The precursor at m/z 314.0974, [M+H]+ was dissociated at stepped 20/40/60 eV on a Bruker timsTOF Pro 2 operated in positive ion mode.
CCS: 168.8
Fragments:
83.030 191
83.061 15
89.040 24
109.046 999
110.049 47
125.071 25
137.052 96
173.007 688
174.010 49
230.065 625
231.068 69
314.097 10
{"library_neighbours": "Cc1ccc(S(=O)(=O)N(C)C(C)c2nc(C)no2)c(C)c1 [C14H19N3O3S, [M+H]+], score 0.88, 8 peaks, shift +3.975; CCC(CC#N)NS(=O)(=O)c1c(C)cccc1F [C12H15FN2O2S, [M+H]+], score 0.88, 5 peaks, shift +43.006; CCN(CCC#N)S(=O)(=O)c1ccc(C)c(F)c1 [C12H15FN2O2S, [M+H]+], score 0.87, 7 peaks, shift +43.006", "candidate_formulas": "C13H16FN3O3S (+1.5 ppm), C12H18ClF2NO4 (+2.8 ppm), C16H12F5N (+3.6 ppm), C13H16F5NS (-7.1 ppm); 51 CHNOPSFCl formulas within 10 ppm", "formula": "C13H16FN3O3S", "precursor_ion": "C13H17FN3O3S+", "fragments": "230.065 C10H13FNO2S+; 173.007 C7H6FO2S+; 109.046 C7H6F+", "smiles": "CCC(NS(=O)(=O)c1ccc(F)c(C)c1)c1noc(C)n1"}
